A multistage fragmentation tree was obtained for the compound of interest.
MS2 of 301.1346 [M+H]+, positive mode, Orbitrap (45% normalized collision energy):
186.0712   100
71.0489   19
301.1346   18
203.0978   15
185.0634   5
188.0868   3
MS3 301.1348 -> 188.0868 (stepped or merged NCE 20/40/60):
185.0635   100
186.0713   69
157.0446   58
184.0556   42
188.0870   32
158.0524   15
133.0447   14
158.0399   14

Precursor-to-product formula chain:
C17H18FN2O2+ -(C5H7NO2)-> C12H11FN+
Assigned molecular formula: C17H17FN2O2. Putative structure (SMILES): O=C(NCc1cccnc1-c1ccc(F)cc1)C1CCCO1. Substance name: N-{[2-(4-FLUOROPHENYL)PYRIDIN-3-YL]METHYL}OXOLANE-2-CARBOXAMIDE.
